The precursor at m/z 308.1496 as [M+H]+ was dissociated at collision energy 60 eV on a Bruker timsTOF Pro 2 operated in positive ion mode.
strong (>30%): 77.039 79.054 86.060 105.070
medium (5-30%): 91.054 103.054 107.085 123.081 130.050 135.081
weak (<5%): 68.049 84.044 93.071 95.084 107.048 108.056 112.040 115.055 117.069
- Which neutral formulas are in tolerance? C16H21NO5 (+1.1 ppm), C14H23F2NO2S (+1.8 ppm), C9H19ClFN9 (-4.1 ppm), C14H26FNOS2 (-5.4 ppm); 26 CHNOPSFCl formulas within 10 ppm
- What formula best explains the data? C16H21NO5
- Formula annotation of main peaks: 105.070 C8H9+; 103.054 C8H7+; 86.060 C4H8NO+; 79.054 C6H7+; 77.039 C6H5+
- Groups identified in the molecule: carboxylic acid, amide, benzene ring, morpholine
- Suggested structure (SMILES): Cc1cc(C)cc(OCCC(=O)N2CCOCC2C(=O)O)c1
